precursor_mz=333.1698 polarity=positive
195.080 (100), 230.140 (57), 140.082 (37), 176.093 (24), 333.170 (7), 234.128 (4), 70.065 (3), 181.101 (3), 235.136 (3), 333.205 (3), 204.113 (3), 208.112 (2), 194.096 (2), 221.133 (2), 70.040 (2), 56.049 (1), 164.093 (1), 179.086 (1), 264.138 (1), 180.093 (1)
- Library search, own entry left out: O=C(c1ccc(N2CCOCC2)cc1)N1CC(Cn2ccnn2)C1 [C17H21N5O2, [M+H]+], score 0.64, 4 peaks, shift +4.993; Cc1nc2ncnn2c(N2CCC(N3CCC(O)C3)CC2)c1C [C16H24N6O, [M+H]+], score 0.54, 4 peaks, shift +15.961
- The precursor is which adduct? [M+H]+
- Neutral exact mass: 332.1637
- Formula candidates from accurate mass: C15H20F4N4 (+0.3 ppm), C9H22F2N6O5 (+1.7 ppm), C20H20N4O (-3.6 ppm); 21 CHNOPSFCl formulas within 5 ppm
- Which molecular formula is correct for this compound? C20H20N4O
- Assign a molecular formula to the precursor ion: C20H21N4O+
- Annotate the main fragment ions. 234.128 C17H16N+; 195.080 C14H11O+; 70.065 C4H8N+
- Resolved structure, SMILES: Cc1ccc(-c2ccc(C(=O)N3CC(Cn4ccnn4)C3)cc2)cc1
- Instrument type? Orbitrap ID-X
- Energy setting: NCE 30
